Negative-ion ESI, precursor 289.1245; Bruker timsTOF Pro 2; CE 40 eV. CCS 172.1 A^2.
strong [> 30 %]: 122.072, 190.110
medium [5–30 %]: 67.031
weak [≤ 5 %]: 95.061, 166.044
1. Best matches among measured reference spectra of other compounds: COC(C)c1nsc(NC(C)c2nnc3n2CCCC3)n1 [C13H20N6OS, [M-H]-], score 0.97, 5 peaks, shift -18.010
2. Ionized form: [M-H]-
3. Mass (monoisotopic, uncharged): 290.1314
4. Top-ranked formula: C13H18N6S
5. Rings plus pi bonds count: 8
6. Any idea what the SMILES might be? CC(Nc1nc(C2CC2)ns1)c1nnc2n1CCCC2
